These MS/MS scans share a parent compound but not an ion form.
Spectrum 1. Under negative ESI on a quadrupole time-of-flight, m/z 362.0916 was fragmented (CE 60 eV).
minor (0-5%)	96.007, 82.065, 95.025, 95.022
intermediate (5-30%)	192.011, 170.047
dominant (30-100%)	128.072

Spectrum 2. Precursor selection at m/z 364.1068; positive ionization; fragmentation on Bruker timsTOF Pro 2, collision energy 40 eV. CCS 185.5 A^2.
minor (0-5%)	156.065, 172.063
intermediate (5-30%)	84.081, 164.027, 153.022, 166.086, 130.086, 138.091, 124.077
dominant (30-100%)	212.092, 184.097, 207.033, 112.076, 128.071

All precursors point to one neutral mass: 363.0989 from 362.0916 as [M-H]-, 363.0995 from 364.1068 as [M+H]+.
Molecular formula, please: C17H18ClN3O4
Major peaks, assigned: from the [M-H]- precursor, 128.072 C6H10NO2-
Deduced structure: c1(Cl)ccc(-c2noc(CCC(=O)N3CCCC(C(=O)O)C3)n2)cc1
Identify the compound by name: 1-{3-[3-(4-chlorophenyl)-1,2,4-oxadiazol-5-yl]propanoyl}piperidine-3-carboxylic acid
